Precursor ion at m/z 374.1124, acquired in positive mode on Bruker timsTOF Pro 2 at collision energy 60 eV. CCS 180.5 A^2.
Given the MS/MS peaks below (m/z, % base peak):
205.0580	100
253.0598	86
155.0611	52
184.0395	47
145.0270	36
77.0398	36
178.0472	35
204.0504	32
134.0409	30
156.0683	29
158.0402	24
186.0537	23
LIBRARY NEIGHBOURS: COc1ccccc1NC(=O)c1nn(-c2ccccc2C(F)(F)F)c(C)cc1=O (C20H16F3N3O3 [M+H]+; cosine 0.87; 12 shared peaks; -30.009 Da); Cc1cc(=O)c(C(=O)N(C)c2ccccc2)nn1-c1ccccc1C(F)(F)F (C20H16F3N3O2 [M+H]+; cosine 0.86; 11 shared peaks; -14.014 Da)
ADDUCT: [M+H]+
NEUTRAL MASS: 373.1038
FORMULA: C19H14F3N3O2
FRAGMENTS: 253.0598 C12H8F3N2O+, 156.0683 C10H8N2+, 145.0270 C7H4F3+
SMILES: Cc1cc(=O)c(C(=O)Nc2ccccc2)nn1-c1ccccc1C(F)(F)F
